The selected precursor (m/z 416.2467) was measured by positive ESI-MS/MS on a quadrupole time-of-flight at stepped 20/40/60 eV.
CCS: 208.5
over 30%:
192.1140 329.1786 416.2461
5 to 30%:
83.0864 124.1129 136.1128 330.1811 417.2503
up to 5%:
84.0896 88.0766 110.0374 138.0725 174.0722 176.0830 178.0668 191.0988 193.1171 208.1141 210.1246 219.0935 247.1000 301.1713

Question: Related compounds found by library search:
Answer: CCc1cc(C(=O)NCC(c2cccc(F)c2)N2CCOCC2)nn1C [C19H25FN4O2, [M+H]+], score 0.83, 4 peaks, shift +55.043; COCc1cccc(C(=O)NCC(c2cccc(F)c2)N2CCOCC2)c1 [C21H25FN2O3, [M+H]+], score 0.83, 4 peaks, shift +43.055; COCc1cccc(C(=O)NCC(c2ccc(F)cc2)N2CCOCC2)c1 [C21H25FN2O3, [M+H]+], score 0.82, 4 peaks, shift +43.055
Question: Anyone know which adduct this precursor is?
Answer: [M+H]+
Question: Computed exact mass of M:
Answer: 415.2384
Question: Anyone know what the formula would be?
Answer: C22H30FN5O2
Question: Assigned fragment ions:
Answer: 329.1786 C18H22FN4O+; 83.0864 C6H11+
Question: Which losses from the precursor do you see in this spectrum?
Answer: C4H9NO (morpholine) to 329.1786
Question: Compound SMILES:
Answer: c1ccc(F)cc1C(CNC(=O)c1nnn(CC2CCCC2)c1C)N1CCOCC1
